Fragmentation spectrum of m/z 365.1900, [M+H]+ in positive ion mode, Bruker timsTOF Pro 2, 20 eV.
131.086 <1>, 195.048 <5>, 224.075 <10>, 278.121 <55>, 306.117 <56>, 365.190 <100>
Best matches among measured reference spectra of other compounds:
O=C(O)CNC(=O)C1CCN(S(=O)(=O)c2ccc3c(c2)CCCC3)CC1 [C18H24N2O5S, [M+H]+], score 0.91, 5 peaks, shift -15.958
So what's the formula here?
C19H28N2O3S
Product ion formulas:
306.117 C16H20NO3S+; 278.121 C15H20NO2S+; 224.075 C11H14NO2S+
What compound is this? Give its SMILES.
CCCNC(=O)C1CCN(S(=O)(=O)c2ccc3c(c2)CCCC3)CC1
